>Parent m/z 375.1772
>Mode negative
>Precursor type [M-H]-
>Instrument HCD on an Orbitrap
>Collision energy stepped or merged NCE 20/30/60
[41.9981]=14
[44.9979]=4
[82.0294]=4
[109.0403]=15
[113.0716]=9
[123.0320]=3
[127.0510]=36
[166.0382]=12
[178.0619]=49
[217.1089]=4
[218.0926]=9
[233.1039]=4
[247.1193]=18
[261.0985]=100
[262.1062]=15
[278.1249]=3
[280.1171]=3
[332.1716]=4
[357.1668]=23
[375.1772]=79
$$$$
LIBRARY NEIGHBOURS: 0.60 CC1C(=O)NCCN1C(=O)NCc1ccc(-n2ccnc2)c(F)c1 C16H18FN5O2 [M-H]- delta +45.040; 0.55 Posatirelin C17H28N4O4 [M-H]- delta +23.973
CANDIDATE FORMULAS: C19H31Cl2FN2 (-0.9 ppm), C18H33O4PS (+2.0 ppm), C17H29FN2O4S (+3.4 ppm), C17H24N6O4 (-3.8 ppm), C15H31F2O6P (+4.9 ppm); 38 CHNOPSFCl formulas within 5 ppm
FORMULA: C17H24N6O4
FRAGMENTS: 357.1668 C17H21N6O3-; 261.0985 C12H13N4O3-; 247.1193 C12H15N4O2-; 178.0619 C8H8N3O2-; 127.0510 C5H7N2O2-
DIAGNOSTIC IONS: 41.9981 = cyanate
SMILES: Cn1cncc1CC(NC(=O)C1CCC(=O)N1)C(=O)N1CCCC1C(N)=O
